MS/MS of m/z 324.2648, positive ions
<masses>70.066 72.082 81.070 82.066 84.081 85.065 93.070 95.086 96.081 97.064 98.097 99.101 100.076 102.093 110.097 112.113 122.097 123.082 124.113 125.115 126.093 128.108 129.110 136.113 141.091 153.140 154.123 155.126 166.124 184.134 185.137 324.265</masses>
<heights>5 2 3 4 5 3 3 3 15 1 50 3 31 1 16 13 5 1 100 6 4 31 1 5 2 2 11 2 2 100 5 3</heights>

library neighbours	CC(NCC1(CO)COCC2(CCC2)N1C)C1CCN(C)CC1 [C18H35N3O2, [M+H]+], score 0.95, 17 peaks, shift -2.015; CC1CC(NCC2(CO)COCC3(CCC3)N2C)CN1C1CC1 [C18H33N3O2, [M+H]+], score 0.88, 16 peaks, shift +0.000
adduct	[M+H]+
candidate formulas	C18H33N3O2 (+0.8 ppm), C11H33N9S (-1.4 ppm), C16H32F3N3 (+8.3 ppm); 7 CHNOPSFCl formulas within 10 ppm
formula	C18H33N3O2
groups	alcohol; secondary amine; tertiary amine; piperidine; morpholine; pyrrolidine
smiles	CN1C2(CCC2)COCC1(CO)CNC1CCN2CCCC2C1
instrument	Bruker timsTOF Pro 2
collision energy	40 eV
ccs	177.9
